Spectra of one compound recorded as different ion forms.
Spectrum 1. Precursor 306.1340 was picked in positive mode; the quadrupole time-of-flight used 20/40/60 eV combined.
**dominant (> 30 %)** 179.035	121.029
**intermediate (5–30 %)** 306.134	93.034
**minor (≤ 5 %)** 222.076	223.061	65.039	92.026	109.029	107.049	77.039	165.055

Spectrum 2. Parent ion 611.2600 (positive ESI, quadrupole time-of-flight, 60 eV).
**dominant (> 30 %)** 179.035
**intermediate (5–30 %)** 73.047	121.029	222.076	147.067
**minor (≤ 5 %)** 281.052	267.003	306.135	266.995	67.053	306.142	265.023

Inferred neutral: 305.1267 from 306.1340 as [M+H]+, 305.1264 from 611.2600 as [2M+H]+
{"formula": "C16H19NO5", "fragments": "from the [M+H]+ precursor, 222.076 C11H12NO4+, 179.035 C9H7O4+, 121.029 C7H5O2+, 93.034 C6H5O+", "smiles": "O=C(O)COc1ccc(C(=O)N2CCOCC3(CC3)C2)cc1"}
